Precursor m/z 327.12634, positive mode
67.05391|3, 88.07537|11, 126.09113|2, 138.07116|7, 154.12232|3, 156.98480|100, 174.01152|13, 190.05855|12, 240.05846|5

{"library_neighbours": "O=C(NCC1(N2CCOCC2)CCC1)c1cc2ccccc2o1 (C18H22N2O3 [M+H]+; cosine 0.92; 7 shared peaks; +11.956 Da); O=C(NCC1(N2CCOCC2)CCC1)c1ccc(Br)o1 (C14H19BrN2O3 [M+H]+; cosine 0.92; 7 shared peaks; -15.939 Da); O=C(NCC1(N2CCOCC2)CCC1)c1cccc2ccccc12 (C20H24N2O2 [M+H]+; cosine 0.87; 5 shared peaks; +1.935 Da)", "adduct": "[M+H]+", "candidate_formulas": "C18H19N2O2P (+2.0 ppm), C16H20ClFN2O2 (-2.1 ppm), C17H24ClO2P (-3.6 ppm), C9H16F6N4O2 (+4.0 ppm); 28 CHNOPSFCl formulas within 5 ppm", "formula": "C16H20ClFN2O2", "fragments": "240.05846 C12H12ClFNO+; 174.01152 C7H6ClFNO+; 156.98480 C7H3ClFO+; 88.07537 C4H10NO+; 67.05391 C5H7+", "smiles": "O=C(NCC1(N2CCOCC2)CCC1)c1c(F)cccc1Cl", "instrument": "Orbitrap ID-X", "collision_energy": "NCE 45%"}
